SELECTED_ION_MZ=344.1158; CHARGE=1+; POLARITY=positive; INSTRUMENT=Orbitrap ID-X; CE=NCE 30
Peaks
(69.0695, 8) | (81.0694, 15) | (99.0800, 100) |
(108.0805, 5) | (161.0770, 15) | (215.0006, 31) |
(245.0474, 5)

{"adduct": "[M+H]+", "precursor_ion": "C15H22NO6S+", "formula": "C15H21NO6S", "smiles": "CN(CC1CCOCC1)S(=O)(=O)c1ccc(OCC(=O)O)cc1"}
